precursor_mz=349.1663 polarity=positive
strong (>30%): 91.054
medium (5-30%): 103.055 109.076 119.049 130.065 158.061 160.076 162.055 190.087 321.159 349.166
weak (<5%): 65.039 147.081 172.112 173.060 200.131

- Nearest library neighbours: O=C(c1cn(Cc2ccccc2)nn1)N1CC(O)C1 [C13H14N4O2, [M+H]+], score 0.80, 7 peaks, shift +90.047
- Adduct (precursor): [M+H]+
- Which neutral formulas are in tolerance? C13H20N10S (-0.8 ppm), C20H20N4O2 (+1.1 ppm), C14H26Cl2N6 (-1.7 ppm); 62 CHNOPSFCl formulas within 10 ppm
- Neutral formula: C20H20N4O2
- Mass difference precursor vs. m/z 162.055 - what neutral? C11H13N3
- Predicted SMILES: c1(Cn2cc(C(=O)N3CCC(Oc4ccccc4)C3)nn2)ccccc1
- MS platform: Bruker timsTOF Pro 2
- Energy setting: 20/40/60 eV combined
- CCS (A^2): 188.7
